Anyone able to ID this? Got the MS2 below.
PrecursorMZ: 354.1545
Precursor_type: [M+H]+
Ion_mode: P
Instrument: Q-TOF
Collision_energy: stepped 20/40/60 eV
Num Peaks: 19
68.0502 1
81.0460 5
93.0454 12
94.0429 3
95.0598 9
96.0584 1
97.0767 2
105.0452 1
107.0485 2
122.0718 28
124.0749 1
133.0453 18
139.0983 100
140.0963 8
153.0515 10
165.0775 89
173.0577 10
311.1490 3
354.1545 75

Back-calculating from [M+H]+, 354.1545 - 1.0073 yields a neutral mass of 353.1472 Da.
Mass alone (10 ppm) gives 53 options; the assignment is C16H18F3N5O, error +2.5 ppm, RDBE 9.
Main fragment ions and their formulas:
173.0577 C9H8F3+, loss of C7H11N5O
165.0775 C7H9N4O+, loss of C9H10F3N
153.0515 C9H7F2+, loss of C7H12FN5O
139.0983 C6H11N4+, loss of C10H8F3NO
133.0453 C9H6F+, loss of C7H13F2N5O
122.0718 C6H8N3+, loss of C10H11F3N2O
Observed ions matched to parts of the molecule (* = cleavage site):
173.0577 *Cc1ccccc1CC(F)(F)F
165.0775 *C(=O)Nc1nccc(N(C)C)n1
139.0983 *Nc1nccc(N(C)C)n1
122.0718 *c1nccc(N(C)C)n1
Identified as O=C(NCc1ccccc1CC(F)(F)F)Nc1nccc(N(C)C)n1 (molecular formula C16H18F3N5O).
